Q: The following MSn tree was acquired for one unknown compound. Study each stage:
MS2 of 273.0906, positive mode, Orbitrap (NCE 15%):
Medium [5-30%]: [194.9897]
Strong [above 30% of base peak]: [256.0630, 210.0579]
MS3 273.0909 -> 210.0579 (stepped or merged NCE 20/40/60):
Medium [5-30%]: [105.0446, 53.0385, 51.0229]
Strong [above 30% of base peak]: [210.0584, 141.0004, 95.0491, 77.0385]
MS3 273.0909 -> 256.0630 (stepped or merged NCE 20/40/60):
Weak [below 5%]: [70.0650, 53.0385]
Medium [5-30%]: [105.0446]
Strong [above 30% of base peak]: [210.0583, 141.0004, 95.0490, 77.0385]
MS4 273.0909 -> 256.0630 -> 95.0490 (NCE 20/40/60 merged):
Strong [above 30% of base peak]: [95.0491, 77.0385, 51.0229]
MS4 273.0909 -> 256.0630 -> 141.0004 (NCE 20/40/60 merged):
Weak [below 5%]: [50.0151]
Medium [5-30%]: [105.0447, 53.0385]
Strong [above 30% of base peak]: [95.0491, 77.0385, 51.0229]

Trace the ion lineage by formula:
C11H17N2O4S+ -(CH5NO2)-> C10H12NO2S+
C11H17N2O4S+ -(H3N)-> C11H14NO4S+ -(C5H9NO2)-> C6H5O2S+
Ion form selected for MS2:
[M+NH4]+
Give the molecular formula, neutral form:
C11H13NO4S
What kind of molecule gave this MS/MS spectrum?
Organic acids and derivatives > Carboxylic acids and derivatives
What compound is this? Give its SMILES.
O=C(O)C1CCCN1S(=O)(=O)c1ccccc1
